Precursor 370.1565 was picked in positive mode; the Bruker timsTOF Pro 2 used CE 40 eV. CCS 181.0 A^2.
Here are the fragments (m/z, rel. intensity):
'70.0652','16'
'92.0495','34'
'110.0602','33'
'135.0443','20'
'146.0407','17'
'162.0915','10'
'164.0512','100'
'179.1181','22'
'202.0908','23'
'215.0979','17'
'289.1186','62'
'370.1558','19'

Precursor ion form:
[M+H]+
What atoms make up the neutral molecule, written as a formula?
C20H20FN3O3
In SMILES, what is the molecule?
O=C1CC(C(=O)N2CCC(OCc3ccccn3)C2)c2ccc(F)cc2N1
